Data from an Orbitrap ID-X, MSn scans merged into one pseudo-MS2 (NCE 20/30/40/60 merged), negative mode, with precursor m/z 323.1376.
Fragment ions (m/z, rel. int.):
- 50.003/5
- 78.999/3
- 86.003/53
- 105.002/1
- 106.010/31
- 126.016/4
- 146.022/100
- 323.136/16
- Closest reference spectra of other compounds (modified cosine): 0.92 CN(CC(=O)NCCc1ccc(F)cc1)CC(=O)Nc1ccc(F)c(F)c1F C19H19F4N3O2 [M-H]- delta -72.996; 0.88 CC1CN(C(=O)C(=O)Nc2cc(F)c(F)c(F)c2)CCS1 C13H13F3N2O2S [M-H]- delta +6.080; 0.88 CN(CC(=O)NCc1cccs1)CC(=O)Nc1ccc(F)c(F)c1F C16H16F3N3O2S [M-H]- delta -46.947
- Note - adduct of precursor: [M-H]-
- Calc. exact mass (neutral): 324.1449
- Which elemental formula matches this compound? C17H19F3N2O
- Assigned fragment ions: 146.022 C6H3F3N-, 126.016 C6H2F2N-, 106.010 C6HFN-
- What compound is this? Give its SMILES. O=C(Nc1ccc(F)c(F)c1F)NC12CC3CC(CC(C3)C1)C2
